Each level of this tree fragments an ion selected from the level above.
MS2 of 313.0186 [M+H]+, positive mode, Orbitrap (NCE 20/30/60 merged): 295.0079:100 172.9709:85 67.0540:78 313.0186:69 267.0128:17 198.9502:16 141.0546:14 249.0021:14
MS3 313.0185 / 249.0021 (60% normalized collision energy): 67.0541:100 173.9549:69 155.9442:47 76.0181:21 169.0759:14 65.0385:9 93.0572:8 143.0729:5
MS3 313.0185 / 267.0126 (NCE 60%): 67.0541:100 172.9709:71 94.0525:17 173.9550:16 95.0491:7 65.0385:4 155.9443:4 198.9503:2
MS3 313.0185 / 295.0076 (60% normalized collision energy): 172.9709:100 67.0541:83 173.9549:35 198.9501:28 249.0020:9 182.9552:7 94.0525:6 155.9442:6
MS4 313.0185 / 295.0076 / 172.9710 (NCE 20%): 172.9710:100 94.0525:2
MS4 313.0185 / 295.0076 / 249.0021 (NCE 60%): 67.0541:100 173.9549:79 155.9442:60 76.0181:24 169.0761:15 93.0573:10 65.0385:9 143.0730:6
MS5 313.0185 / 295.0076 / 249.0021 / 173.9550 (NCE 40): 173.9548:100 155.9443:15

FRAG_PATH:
C12H14BrN2O3+, minus CH4O3 gives C11H10BrN2+
C12H14BrN2O3+, minus CH2O2 gives C11H12BrN2O+
C12H14BrN2O3+, minus H2O gives C12H12BrN2O2+, minus C7H6O2 gives C5H6BrN2+
C12H14BrN2O3+, minus H2O gives C12H12BrN2O2+, minus CH2O2 gives C11H10BrN2+
Formula: C12H13BrN2O3
Proposed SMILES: O=C(O)C1CCC(C(=O)Nc2ccc(Br)cn2)C1
